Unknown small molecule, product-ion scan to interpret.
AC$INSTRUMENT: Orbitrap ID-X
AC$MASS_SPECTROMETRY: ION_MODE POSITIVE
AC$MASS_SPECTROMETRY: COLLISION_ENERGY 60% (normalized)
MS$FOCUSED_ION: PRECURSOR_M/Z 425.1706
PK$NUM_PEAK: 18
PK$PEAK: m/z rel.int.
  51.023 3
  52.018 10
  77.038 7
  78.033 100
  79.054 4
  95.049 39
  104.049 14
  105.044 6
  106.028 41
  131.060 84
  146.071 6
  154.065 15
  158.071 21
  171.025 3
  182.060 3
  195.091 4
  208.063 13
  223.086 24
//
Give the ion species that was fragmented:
[M+H]+
What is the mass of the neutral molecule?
424.1648
Precursor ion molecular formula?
C24H21N6O2+
Top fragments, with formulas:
223.086 C14H11N2O+; 195.091 C13H11N2+; 158.071 C9H8N3+; 146.071 C8H8N3+; 105.044 C6H5N2+; 79.054 C6H7+; 77.038 C6H5+
Any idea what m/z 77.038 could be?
C6H5+
Which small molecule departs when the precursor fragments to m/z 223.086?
C10H10N4O
What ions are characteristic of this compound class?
77.038 = phenyl
Suggest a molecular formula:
C24H20N6O2
What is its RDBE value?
18
Which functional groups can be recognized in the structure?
amide; benzene ring; pyridine
Write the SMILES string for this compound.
N(Cc1nncn1-c1ccccc1)C(=O)c1cc(-c2ccc(C)cc2)nc2onc(C)c12
